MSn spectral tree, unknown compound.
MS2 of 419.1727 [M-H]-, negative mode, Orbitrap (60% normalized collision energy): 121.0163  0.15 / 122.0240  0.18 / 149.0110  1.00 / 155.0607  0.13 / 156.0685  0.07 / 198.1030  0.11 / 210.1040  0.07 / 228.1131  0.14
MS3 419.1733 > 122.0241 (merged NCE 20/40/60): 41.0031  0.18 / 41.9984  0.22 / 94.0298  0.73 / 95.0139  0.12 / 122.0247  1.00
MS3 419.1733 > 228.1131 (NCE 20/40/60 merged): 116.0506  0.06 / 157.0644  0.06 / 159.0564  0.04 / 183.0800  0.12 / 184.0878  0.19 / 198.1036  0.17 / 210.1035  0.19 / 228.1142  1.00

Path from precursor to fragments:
C23H23N4O4- -(C17H19N3O2)-> C6H4NO2-
C23H23N4O4- -(C10H9NO3)-> C13H14N3O-
So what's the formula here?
C23H24N4O4
Any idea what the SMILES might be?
O=C(Cn1cc(-c2ccccc2)c(N2CCOCC2)n1)Nc1ccc2c(c1)OCCO2
